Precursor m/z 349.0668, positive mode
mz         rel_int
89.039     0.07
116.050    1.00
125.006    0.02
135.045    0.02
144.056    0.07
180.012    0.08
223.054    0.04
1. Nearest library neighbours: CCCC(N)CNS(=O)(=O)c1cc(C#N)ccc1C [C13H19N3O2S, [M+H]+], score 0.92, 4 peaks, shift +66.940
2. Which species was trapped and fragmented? [M+H]+
3. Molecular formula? C16H16N2O3S2
4. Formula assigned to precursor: C16H17N2O3S2+
5. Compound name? N-[2-(benzenesulfinyl)ethyl]-4-cyano-2-methylbenzene-1-sulfonamide
6. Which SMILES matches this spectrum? Cc1cc(C#N)ccc1S(=O)(=O)NCCS(=O)c1ccccc1
7. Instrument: Bruker timsTOF Pro 2
8. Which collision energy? 40 eV
9. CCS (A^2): 180.6
